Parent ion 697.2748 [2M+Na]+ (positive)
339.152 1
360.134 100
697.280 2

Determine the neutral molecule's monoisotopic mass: 337.1426
What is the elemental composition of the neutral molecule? C19H19N3O3
Instrument: Bruker timsTOF Pro 2
Which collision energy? 20 eV
Collision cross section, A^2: 256.4
